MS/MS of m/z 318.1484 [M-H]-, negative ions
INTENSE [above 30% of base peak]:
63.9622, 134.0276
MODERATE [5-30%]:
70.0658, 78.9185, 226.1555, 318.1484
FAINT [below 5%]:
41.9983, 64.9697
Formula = C13H25N3O4S
Fragments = 226.1555 C11H20N3O2-, 134.0276 C4H8NO2S-, 63.9622 O2S-
Diagnostic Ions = 41.9983 = cyanate
Smiles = O=C(NCCN1CCOCC1(C)C)N1CCS(=O)(=O)CC1
Instrument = Orbitrap ID-X
Collision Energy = stepped or merged NCE 20/30/60
